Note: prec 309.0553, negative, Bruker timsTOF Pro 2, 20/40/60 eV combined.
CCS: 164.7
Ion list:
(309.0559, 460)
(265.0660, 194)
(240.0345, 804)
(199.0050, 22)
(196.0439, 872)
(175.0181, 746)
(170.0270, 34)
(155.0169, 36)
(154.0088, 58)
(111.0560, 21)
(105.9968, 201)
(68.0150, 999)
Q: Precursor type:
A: [M-H]-
Q: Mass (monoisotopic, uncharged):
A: 310.0623
Q: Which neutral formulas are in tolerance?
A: C10H16Cl2F4N2 (-0.3 ppm), C13H14N2O5S (+0.8 ppm), C6H17ClF2N6S2 (+4.2 ppm), C11H17ClFN2O3P (-7.6 ppm), C9H5F3N10 (-8.1 ppm); 78 CHNOPSFCl formulas within 10 ppm
Q: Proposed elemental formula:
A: C13H14N2O5S
Q: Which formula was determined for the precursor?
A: C13H13N2O5S-
Q: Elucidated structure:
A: Cc1ccc(S(=O)(=O)NC(C)c2ccon2)cc1C(=O)O
